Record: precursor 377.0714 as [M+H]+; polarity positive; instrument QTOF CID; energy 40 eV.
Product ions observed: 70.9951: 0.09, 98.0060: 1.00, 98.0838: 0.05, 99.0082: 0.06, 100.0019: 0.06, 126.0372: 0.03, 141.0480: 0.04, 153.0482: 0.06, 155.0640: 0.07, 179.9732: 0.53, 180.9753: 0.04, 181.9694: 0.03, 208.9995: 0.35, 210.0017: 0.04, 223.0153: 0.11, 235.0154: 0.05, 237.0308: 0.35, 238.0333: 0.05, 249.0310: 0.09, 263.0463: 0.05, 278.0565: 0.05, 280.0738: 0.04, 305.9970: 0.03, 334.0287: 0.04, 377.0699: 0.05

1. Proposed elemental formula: C14H15F3N4OS2
2. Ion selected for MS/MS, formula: C14H16F3N4OS2+
3. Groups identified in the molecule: amide, tertiary amine, thiazole, trifluoromethyl
4. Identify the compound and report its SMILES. O=C(c1csc(C(F)(F)F)n1)N1CCCN(Cc2cscn2)CC1
